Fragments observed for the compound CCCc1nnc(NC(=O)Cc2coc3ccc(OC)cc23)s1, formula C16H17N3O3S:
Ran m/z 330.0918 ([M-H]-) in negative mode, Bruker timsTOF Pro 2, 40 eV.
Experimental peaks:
Dominant (30-100%): 229.062	214.039	187.040 [C11H7O3-]
Intermediate (5-30%): 172.017	146.038	142.045 [C5H8N3S-]	315.068 [C15H13N3O3S-]
Minor (0-5%): 186.044
Collision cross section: 179.5
